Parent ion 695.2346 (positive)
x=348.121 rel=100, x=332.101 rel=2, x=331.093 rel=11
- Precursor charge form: [2M+H]+
- Identify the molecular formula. C17H13N7O2
- Determine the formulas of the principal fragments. 348.121 C17H14N7O2+, 331.093 C17H11N6O2+
- Putative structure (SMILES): NC(=O)c1n[nH]c2ccc(NC(=O)c3ccc(-n4cnnc4)cc3)cc12
- Which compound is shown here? 5-[4-(4H-1,2,4-triazol-4-yl)benzamido]-1H-indazole-3-carboxamide
- Instrument: Bruker timsTOF Pro 2
- Collision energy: 40 eV
- Collision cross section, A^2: 223.3
